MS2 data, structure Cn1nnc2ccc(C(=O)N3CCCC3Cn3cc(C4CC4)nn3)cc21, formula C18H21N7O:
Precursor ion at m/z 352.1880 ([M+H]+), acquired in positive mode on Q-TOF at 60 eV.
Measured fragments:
 m/z (Th)    I(rel)     label
  160.051        16  C8H6N3O+
  132.045        88
  118.065         7
  118.029         7
  117.022         8
  104.050       100
   78.035        29    C5H4N+
   77.040        17     C6H5+
CCS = 188.2
